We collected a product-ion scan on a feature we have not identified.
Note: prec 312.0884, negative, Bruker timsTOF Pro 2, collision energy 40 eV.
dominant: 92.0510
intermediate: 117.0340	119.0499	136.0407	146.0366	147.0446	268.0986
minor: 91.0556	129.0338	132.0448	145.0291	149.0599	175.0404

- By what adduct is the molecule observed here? [M-H]-
- So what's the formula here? C17H15NO5
- SMILES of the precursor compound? O=C(CCc1ccc2c(c1)OCO2)Nc1ccccc1C(=O)O
- Assigned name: 2-[3-(1,3-dioxaindan-5-yl)propanamido]benzoic acid
